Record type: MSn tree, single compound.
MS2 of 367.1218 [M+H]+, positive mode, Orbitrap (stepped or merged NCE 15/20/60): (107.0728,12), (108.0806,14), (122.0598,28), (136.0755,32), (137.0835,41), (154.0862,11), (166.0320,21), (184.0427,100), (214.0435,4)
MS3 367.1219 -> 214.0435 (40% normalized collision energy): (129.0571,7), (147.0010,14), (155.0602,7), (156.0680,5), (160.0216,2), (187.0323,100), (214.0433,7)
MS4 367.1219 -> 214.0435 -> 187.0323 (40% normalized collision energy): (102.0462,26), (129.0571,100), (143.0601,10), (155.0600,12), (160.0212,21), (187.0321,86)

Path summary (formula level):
C19H19N4O2S+ -(C8H11NO2)-> C11H8N3S+ -(CHN)-> C10H7N2S+
Formula: C19H18N4O2S
Class: Sulfinylbenzimidazoles
Smiles: COc1ccnc(C[S+]([O-])c2nc3ccc(-n4cccc4)cc3[nH]2)c1C
Name: (4-methoxy-3-methylpyridin-2-yl)methyl-oxido-(5-pyrrol-1-yl-1H-benzimidazol-2-yl)sulfanium
